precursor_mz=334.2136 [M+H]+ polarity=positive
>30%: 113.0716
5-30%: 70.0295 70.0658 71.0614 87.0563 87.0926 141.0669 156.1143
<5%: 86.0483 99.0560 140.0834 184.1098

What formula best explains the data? C18H27N3O3. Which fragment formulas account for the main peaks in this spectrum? 141.0669 C6H9N2O2+; 113.0716 C5H9N2O+; 87.0563 C3H7N2O+; 71.0614 C3H7N2+; 70.0658 C4H8N+. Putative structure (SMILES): CC1C(=O)NCCN1C(=O)NCCOc1cccc(C(C)(C)C)c1. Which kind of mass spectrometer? Bruker timsTOF Pro 2. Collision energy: 60 eV. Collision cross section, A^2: 193.0.
